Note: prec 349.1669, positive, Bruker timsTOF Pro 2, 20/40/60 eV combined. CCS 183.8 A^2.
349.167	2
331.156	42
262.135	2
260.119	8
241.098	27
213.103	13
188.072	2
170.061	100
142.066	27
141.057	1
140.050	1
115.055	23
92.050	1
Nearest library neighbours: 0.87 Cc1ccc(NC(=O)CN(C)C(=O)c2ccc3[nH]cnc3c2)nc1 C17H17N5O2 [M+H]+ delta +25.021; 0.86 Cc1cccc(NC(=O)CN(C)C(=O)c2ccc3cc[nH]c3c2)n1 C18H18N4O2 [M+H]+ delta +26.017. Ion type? [M+H]+. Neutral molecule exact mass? 348.1586. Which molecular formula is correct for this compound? C20H20N4O2. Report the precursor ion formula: C20H21N4O2+. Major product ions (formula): 331.156 C20H19N4O+; 170.061 C11H8NO+; 142.066 C10H8N+. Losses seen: H2O (water) to 331.156. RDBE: 13. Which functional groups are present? amide, benzene ring, pyridine. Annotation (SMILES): Cc1ccc(NC(=O)CN(C)C(=O)c2cccc3ccc(C)nc23)nc1.
